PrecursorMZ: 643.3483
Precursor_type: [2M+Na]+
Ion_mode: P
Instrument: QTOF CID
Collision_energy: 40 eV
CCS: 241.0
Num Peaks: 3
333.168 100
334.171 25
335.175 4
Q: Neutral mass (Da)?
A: 310.1794
Q: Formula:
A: C18H22N4O
